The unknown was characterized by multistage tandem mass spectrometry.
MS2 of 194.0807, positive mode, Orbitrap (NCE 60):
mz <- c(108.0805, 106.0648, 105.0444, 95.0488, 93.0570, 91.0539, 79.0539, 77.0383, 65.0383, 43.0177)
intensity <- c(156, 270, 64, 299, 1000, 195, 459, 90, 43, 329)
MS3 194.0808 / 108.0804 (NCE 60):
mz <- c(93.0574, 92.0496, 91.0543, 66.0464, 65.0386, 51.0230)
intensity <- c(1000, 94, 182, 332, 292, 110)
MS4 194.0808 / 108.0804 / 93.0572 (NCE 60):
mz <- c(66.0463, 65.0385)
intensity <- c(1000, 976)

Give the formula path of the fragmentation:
C10H12NO3+, minus C3H2O3 gives C7H10N+, minus CH3 gives C6H7N+
{"adduct": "[M+H]+", "formula": "C10H11NO3", "smiles": "CC(=O)Nc1cc(C(=O)O)ccc1C", "name": "3-acetamido-4-methylbenzoic acid"}
